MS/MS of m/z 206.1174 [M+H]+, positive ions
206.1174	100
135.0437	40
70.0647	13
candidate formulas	C12H15NO2 (-0.8 ppm), C7H16ClN5 (+3.4 ppm), C5H15N7S (-4.1 ppm)
formula	C12H15NO2
fragments	135.0437 C8H7O2+; 70.0647 C4H8N+
smiles	c1cc(CN2CCCC2)cc(C(=O)O)c1
name	3-(pyrrolidin-1-ylmethyl)benzoic acid
instrument	Orbitrap ID-X
collision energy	NCE 20%
